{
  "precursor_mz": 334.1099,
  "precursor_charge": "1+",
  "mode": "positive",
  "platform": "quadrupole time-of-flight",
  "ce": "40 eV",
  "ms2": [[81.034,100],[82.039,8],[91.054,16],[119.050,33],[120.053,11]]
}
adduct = [M+H]+
candidate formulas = C14H17F2NO6 (+0.7 ppm), C17H19NO4S (-2.6 ppm), C8H18F2N5O5P (+3.8 ppm); 64 CHNOPSFCl formulas within 10 ppm
formula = C17H19NO4S
precursor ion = C17H20NO4S+
fragments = 119.050 C8H7O+, 91.054 C7H7+, 81.034 C5H5O+
smiles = Cc1ccccc1C(=O)N(Cc1ccco1)C1CCS(=O)(=O)C1
